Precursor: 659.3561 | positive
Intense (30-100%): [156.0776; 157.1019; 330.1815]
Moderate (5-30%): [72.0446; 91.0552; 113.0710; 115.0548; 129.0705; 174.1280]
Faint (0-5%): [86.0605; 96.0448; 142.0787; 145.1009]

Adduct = [2M+H]+
Formula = C18H23N3O3
Precursor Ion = C36H47N6O6+
Fragments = 330.1815 C18H24N3O3+, 174.1280 C12H16N+, 157.1019 C12H13+, 156.0776 C6H10N3O2+, 129.0705 C10H9+, 115.0548 C9H7+, 113.0710 C5H9N2O+, 91.0552 C7H7+
Diagnostic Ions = 91.0552 = benzyl/tropylium
Smiles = Cc1noc(C)c1NC(=O)NC(c1ccccc1)C1(CO)CCC1
Instrument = Bruker timsTOF Pro 2
Collision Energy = stepped 20/40/60 eV
Ccs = 253.4
